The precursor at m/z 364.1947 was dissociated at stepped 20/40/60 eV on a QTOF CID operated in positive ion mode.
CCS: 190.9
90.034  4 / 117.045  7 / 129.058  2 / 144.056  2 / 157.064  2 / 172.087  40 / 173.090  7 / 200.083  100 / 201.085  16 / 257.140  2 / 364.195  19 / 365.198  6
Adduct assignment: [M+H]+
Which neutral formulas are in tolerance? C18H23F2N5O (+1.0 ppm), C12H25N7O6 (+2.2 ppm), C15H29F4NO2S (+5.3 ppm); 40 CHNOPSFCl formulas within 10 ppm
Neutral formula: C18H23F2N5O
Annotation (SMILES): n1[nH]c(CC)nc1-c1ccc(C(=O)N2CCCN(CC(F)F)CC2)cc1
